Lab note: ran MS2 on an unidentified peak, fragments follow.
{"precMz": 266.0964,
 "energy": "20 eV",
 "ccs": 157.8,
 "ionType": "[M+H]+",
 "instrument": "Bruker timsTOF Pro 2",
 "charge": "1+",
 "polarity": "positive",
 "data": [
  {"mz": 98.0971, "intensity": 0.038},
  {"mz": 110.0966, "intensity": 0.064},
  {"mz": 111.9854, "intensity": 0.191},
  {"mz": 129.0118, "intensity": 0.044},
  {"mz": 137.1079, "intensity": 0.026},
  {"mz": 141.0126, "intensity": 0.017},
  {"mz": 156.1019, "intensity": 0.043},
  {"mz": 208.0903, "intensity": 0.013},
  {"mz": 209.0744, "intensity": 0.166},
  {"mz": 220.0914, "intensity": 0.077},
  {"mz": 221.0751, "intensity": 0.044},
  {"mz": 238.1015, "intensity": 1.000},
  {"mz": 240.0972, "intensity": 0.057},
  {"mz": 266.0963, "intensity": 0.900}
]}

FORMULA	C12H15N3O2S
SMILES	O=C(c1cscn1)N1CC(=O)NC2CCCCC21
